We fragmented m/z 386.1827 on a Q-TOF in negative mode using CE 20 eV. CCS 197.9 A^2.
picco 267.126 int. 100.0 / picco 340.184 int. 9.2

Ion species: [M+HCOO]-. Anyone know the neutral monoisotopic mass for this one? 341.1852. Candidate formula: C18H23N5O2. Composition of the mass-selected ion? C19H24N5O4-. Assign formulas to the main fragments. 267.126 C15H15N4O-. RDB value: 10. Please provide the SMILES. CNC(=O)CC1(O)CCCN(c2cc(C)nc(-c3ccccn3)n2)C1.
